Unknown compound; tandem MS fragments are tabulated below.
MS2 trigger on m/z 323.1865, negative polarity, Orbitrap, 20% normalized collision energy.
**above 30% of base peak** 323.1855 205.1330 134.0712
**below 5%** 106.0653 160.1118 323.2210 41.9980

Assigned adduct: [M-H]-. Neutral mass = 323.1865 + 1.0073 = 324.1938 Da.
My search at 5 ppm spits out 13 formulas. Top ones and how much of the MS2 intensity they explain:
C9H22F2N10O -2.6 ppm, 71%
C19H24N4O -3.8 ppm, 100%
C11H26ClFN8 -4.7 ppm, 64%
Assigning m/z 134.0712 as C7H8N3- works for C19H24N4O; the same peak has no subformula in C9H22F2N10O.
Fragment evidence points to C19H24N4O; deviation -3.8 ppm, 10 rings plus double bonds.
Main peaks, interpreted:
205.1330 C12H17N2O-, loss of C7H6N2
134.0712 C7H8N3-, loss of C12H15NO
106.0653 C7H8N-, loss of C12H15N3O
Compound: CCC(Nc1ccc(C)cc1C)C(=O)NN=Cc1cccc(C)n1; Formula: C19H24N4O
Closely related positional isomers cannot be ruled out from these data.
